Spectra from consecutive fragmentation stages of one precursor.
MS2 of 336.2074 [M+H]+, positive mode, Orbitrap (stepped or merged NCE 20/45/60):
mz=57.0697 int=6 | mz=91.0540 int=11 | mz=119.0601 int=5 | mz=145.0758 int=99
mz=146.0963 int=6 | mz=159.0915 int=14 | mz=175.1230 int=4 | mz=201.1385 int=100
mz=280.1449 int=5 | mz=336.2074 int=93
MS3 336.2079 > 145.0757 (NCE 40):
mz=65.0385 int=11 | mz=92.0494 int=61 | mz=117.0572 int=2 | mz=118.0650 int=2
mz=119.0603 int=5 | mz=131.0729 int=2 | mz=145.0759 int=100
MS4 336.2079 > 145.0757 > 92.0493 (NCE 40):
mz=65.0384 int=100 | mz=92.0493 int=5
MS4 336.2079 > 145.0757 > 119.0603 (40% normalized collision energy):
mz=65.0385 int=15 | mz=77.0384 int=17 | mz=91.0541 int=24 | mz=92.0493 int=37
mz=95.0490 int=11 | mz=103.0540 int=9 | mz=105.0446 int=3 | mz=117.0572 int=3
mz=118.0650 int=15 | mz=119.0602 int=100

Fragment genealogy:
C21H26N3O+ -(C12H17NO)-> C9H9N2+ -(C3H3N)-> C6H6N+
C21H26N3O+ -(C12H17NO)-> C9H9N2+ -(C2H2)-> C7H7N2+
Question: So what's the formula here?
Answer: C21H25N3O
Question: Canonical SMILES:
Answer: CC(C)Cn1c(C(C)NC(=O)Cc2ccccc2)nc2ccccc21
